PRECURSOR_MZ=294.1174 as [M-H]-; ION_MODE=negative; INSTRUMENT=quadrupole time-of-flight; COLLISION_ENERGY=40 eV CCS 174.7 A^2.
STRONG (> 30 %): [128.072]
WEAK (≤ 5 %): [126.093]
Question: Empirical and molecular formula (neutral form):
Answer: C15H21NO3S
Question: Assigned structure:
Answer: Cc1ccc(CCCC(=O)N2CCCCC2C(=O)O)s1
